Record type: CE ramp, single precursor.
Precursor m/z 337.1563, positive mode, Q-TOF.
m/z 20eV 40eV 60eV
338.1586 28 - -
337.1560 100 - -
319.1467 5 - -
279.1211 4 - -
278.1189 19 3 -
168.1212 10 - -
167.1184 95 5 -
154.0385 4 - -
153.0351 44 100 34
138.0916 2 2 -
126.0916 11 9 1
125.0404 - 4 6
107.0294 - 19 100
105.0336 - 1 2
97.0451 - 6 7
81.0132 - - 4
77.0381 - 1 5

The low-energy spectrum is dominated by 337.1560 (C17H22FN2O4+), the high-energy spectrum by 107.0294 (C7H4F+).
ADDUCT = [M+H]+
FRAGMENTS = 278.1189 C15H17FNO3+; 167.1184 C9H15N2O+; 153.0351 C8H6FO2+; 126.0916 C7H12NO+; 107.0294 C7H4F+
FORMULA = C17H21FN2O4
SMILES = CNC(=O)C12CCOCC1CN(C(=O)c1ccc(CO)c(F)c1)C2
